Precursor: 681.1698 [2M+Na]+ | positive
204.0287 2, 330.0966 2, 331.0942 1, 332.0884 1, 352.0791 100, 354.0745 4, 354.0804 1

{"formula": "C15H17F2NO3S", "instrument": "Bruker timsTOF Pro 2", "collision_energy": "40 eV", "ccs": "228.0"}
